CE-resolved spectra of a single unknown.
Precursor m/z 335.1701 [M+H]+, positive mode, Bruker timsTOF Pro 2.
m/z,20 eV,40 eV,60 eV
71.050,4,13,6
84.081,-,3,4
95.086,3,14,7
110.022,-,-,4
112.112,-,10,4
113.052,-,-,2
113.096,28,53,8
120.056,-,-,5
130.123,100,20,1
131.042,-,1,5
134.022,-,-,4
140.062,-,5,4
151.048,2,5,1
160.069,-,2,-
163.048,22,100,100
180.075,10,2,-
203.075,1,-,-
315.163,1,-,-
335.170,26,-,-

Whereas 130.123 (C7H16NO+) is the most intense fragment under gentle conditions, 163.048 (C6H6F3N2+) prevails under harsh ones.
fragments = 180.075 C6H9F3N3+; 163.048 C6H6F3N2+; 130.123 C7H16NO+; 113.096 C7H13O+; 95.086 C7H11+; 71.050 C4H7O+
formula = C14H21F3N4O2
smiles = CCC(NC(=O)NCc1cn(C)nc1C(F)(F)F)C1CCCO1
